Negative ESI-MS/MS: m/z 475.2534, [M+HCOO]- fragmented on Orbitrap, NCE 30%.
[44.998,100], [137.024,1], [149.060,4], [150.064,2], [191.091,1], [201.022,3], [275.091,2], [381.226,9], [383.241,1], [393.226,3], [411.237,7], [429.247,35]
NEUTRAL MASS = 430.2567
CANDIDATE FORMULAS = C16H39N4O7P (-1.0 ppm), C14H33F3N10S (-2.4 ppm), C20H40F2O5S (-2.9 ppm), C22H38O8 (-3.4 ppm), C18H34F4N4O3 (-3.5 ppm); 38 CHNOPSFCl formulas within 5 ppm
FORMULA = C22H38O8
FRAGMENTS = 429.247 C22H37O8-, 381.226 C21H33O6-, 44.998 CHO2-
NEUTRAL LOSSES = CH2O2 (formic acid from the adduct) to 429.247
SMILES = COC1OC(OC)C(O)(CCC2(C)C(C)CCC3(C)C2CC(O)C(O)C32CO2)C1O
